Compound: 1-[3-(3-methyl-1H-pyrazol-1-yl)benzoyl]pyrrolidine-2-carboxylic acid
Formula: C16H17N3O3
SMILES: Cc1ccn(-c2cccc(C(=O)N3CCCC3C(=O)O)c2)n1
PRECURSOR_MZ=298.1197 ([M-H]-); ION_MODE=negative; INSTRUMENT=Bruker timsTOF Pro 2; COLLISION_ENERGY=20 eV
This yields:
# m/z (Th)|rel_int|annotation
298.1200|100|C16H16N3O3-
213.1036|73|C13H13N2O-
254.1298|52|C15H16N3O-
157.0772|51|C10H9N2-
226.0985|36|C13H12N3O-
252.1138|34|C15H14N3O-
185.0719|7|C11H9N2O-
211.0877|7|C13H11N2O-
144.0452|5|C9H6NO-
96.0445|4|C5H6NO-
224.1184|2|C14H14N3-
198.1037|2|C12H12N3-
CCS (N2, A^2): 173.5
